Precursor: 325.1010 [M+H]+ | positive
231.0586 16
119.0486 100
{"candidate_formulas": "C12H21ClF4OS (-0.2 ppm), C9H18FN6O2PS (+1.1 ppm), C13H19F3N2S2 (-1.4 ppm), C18H16N2O2S (+1.5 ppm), C15H20ClF3S (+3.4 ppm); 40 CHNOPSFCl formulas within 5 ppm", "formula": "C18H16N2O2S", "fragments": "231.0586 C12H11N2OS+; 119.0486 C8H7O+", "smiles": "Cc1ccc(C(=O)Nc2nc(COc3ccccc3)cs2)cc1", "name": "4-methyl-N-[4-(phenoxymethyl)-1,3-thiazol-2-yl]benzamide", "instrument": "Orbitrap ID-X", "collision_energy": "NCE 30"}
